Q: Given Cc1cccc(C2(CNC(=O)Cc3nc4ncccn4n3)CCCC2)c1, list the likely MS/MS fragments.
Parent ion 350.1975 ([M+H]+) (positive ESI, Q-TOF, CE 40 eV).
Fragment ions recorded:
strong (>30%): 105.070 133.051 161.046
medium (5-30%): 79.054 81.070 160.062 178.073
weak (<5%): 77.038 103.054 106.040 131.086
